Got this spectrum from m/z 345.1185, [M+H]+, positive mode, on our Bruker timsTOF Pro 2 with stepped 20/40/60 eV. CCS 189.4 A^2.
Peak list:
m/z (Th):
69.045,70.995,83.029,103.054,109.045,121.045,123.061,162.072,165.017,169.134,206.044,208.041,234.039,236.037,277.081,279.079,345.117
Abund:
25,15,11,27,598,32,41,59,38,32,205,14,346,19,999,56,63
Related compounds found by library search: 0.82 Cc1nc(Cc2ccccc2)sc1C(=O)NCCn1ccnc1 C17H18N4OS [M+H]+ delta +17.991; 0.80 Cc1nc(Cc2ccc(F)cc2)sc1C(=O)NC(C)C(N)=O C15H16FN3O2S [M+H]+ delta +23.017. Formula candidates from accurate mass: C17H17FN4OS (+1.5 ppm), C9H18F6N4OS (+2.0 ppm), C13H22F2O6S (+2.1 ppm); 80 CHNOPSFCl formulas within 10 ppm. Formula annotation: C17H17FN4OS. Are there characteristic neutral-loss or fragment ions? 109.045 = fluorobenzyl. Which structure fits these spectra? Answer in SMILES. Cc1nc(Cc2ccc(F)cc2)sc1C(=O)NCCn1ccnc1.
